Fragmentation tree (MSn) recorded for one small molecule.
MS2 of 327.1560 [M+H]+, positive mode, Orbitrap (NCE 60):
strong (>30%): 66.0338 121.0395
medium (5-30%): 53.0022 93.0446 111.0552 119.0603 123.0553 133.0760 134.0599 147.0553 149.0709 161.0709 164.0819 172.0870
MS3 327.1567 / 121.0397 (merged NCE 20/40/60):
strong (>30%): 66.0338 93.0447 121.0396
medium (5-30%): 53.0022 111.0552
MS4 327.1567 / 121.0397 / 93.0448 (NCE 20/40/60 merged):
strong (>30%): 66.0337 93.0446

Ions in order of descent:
C16H19N6O2+, minus C10H14N4O gives C6H5N2O+, minus CO gives C5H5N2+
formula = C16H18N6O2
smiles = Cc1ncncc1C(=O)N1CCN(c2ncccc2C(N)=O)CC1
